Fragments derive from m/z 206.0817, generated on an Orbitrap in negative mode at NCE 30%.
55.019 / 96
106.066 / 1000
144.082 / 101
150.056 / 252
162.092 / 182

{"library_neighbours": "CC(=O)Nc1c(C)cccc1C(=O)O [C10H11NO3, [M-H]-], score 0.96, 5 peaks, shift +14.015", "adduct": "[M-H]-", "formula": "C11H13NO3", "fragments": "162.092 C10H12NO-, 150.056 C8H8NO2-, 106.066 C7H8N-", "neutral_losses": "CO2 (carbon dioxide) to 162.092", "groups": "carboxylic acid; amide; benzene ring", "smiles": "CCC(=O)Nc1c(C)cccc1C(=O)O"}
